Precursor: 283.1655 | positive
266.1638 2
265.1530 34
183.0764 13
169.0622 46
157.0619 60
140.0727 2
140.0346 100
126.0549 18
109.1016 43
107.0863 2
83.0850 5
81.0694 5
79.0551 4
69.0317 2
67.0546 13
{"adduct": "[M+H]+", "formula": "C14H22N2O4", "smiles": "COCc1cc(C(=O)NCC(O)C2CCCCC2)no1", "name": "N-(2-cyclohexyl-2-hydroxyethyl)-5-(methoxymethyl)-1,2-oxazole-3-carboxamide", "instrument": "Bruker timsTOF Pro 2", "collision_energy": "20/40/60 eV combined", "ccs": "169.2"}
